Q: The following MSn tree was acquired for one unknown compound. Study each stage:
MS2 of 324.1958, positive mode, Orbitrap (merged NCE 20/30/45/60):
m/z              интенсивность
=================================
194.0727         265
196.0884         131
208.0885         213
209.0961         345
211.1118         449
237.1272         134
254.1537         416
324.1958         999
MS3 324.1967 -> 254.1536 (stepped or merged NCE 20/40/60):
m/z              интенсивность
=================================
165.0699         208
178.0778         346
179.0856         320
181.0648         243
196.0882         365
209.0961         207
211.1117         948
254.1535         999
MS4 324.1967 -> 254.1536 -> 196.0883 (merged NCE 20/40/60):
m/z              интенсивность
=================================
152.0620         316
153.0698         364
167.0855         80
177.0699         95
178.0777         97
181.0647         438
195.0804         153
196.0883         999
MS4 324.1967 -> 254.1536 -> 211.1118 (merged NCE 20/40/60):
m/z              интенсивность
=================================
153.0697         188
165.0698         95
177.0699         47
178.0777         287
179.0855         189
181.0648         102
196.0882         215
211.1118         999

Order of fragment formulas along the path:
C21H26NO2+ -(C4H6O)-> C17H20NO+ -(C3H8N)-> C14H12O+
C21H26NO2+ -(C4H6O)-> C17H20NO+ -(C2H5N)-> C15H15O+
Ionized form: [M+H]+. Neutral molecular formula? C21H25NO2. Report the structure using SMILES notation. CCCC(=O)N1CCc2c(-c3ccc(OC)cc3)cccc2C1C. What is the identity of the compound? 1-[5-(4-METHOXYPHENYL)-1-METHYL-1,2,3,4-TETRAHYDROISOQUINOLIN-2-YL]BUTAN-1-ONE.
